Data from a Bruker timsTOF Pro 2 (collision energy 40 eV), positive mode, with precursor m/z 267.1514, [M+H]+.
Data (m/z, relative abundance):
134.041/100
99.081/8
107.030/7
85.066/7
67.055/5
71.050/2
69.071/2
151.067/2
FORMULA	C14H19FN2O2
SMILES	COCC(C)(CCO)NCc1cc(C#N)ccc1F
